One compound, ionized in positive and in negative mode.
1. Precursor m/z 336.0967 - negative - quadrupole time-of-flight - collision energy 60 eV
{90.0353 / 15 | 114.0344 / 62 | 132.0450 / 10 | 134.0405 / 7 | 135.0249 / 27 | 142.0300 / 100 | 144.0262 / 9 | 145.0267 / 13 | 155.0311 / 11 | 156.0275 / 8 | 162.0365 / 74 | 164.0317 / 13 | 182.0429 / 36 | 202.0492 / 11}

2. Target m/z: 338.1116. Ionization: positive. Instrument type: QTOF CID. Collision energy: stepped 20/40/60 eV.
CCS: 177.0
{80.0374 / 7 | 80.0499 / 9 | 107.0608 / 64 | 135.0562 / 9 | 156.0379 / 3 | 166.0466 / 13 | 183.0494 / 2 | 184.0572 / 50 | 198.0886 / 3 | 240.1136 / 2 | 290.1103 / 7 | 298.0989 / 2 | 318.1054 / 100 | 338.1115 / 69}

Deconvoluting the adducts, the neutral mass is 337.1040 from 336.0967 as [M-H]-, 337.1043 from 338.1116 as [M+H]+.
So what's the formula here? C16H14F3N3O2. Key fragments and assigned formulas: from the [M+H]+ precursor, 318.1054 C16H14F2N3O2+, 184.0572 C9H8F2NO+, 166.0466 C9H6F2N+, 107.0608 C6H7N2+, 80.0499 C5H6N+. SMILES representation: CC(C(=O)N1CCOc2ccc(C(F)(F)F)cc21)c1cncnc1.
